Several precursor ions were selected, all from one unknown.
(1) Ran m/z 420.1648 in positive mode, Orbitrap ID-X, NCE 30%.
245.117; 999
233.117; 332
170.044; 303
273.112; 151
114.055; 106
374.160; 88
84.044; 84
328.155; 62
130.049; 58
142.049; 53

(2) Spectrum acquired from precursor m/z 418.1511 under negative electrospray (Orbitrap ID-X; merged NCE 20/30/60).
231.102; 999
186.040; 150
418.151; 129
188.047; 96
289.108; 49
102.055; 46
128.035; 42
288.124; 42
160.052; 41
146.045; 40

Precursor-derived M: 419.1575 from 420.1648 as [M+H]+, 419.1584 from 418.1511 as [M-H]-.
FORMULA: C21H25NO8
FRAGMENTS: from the [M+H]+ precursor, 273.112 C16H17O4+; 245.117 C15H17O3+; 233.117 C14H17O3+; 170.044 C7H8NO4+; 114.055 C5H8NO2+
SMILES: CCCCc1cc(=O)oc2c(C)c(OCC(=O)NC(CCC(=O)O)C(=O)O)ccc12
NAME: EiM07-16978
